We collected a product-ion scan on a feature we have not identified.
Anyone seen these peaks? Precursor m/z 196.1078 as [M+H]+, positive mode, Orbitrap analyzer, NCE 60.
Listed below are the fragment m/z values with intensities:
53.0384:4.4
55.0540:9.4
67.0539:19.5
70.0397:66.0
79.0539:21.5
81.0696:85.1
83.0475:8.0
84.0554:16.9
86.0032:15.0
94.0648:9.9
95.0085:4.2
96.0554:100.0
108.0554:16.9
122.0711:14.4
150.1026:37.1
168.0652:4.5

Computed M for [M+H]+: 196.1078 - 1.0073 = 195.1005
Only C9H13N3O2 is consistent with the accurate mass at 5 ppm (-1.3 ppm, RDBE 5).
Sub-formulas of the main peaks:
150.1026 C8H12N3+, loss of formic acid (or H2O + CO) (CH2O2)
122.0711 C6H8N3+, loss of C3H6O2 (methyl acetate or propionic acid)
108.0554 C5H6N3+, loss of C4H8O2
96.0554 C4H6N3+, loss of C5H8O2
84.0554 C3H6N3+, loss of C6H8O2
81.0696 C6H9+, loss of C3H5N3O2
79.0539 C6H7+, loss of C3H7N3O2
70.0397 C2H4N3+, loss of C7H10O2
67.0539 C5H7+, loss of C4H7N3O2
Substructure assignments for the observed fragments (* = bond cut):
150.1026 *C1CCC(c2ncn[nH]2)CC1
84.0554 *C(*)c1ncn[nH]1
81.0696 *C1CCC(*)CC1
79.0539 *C1CCC(*)CC1
Everything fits C(=O)(O)C1CCC(c2ncn[nH]2)CC1, a C9H13N3O2 molecule.
